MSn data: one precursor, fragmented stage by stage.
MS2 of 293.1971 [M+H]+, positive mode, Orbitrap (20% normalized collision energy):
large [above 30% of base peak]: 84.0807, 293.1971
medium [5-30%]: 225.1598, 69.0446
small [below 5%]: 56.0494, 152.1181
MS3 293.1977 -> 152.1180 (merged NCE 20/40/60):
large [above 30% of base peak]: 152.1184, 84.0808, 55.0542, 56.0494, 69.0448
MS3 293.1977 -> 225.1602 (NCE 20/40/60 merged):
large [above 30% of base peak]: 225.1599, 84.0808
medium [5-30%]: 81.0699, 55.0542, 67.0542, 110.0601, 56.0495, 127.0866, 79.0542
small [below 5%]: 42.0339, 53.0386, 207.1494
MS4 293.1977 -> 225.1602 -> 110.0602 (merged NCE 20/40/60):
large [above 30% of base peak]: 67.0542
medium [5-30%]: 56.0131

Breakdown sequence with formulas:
C15H25N4O2+ -(C7H11NO2)-> C8H14N3+
C15H25N4O2+ -(C3H4N2)-> C12H21N2O2+ -(C6H13NO)-> C6H8NO+
{"formula": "C15H24N4O2", "name": "4-(1H-imidazol-1-yl)-N-[(1r,4r)-4-hydroxycyclohexyl]piperidine-1-carboxamide", "smiles": "O=C(NC1CCC(O)CC1)N1CCC(n2ccnc2)CC1"}
